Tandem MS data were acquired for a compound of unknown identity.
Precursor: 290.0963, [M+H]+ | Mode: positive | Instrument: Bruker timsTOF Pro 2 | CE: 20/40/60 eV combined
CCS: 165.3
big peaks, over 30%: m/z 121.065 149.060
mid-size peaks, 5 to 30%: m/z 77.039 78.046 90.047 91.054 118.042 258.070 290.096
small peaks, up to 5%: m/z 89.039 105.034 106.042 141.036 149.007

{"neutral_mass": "289.0885", "fragments": "149.060 C9H9O2+; 121.065 C8H9O+; 91.054 C7H7+", "diagnostic_ions": "91.054 = benzyl/tropylium; 77.039 = phenyl", "formula": "C14H15N3O2S", "rdbe": "9", "smiles": "COC(=O)c1ccc(CSc2nnc(C3CC3)[nH]2)cc1"}
